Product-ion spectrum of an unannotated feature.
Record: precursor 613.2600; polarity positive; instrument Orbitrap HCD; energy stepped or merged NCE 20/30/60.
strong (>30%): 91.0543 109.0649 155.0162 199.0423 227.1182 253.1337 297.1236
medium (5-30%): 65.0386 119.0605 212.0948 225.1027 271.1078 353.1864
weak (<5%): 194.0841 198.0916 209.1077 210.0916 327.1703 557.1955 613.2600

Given [M+H]+, one obtains M = 613.2600 - 1.0073 = 612.2527 Da.
Tolerance 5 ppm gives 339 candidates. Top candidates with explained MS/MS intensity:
C25H35ClF6N8O +0.1 ppm, 99%
C28H39F3N6O2S2 -0.1 ppm, 99%
C29H39ClF2N4O6 +0.2 ppm, 99%
C28H39F2N4O7P +0.5 ppm, 99%
C32H40N2O8S +3.6 ppm, 100%
Fragments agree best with C32H40N2O8S, which has 14 rings plus double bonds and a +3.6 ppm error.
Going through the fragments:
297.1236 C17H17N2O3+, loss of C15H24O5S
253.1337 C16H17N2O+, loss of C16H24O7S
199.0423 C9H11O3S+, loss of C23H30N2O5
155.0162 C7H7O2S+, loss of C25H34N2O6
91.0543 C7H7+, loss of C25H34N2O8S; benzyl/tropylium
Final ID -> C(COCCOCCOS(=O)(=O)c1ccc(C)cc1)Oc1ccc(C=Cc2ccc(N(C)C(=O)OC(C)(C)C)cc2)cn1 | C32H40N2O8S
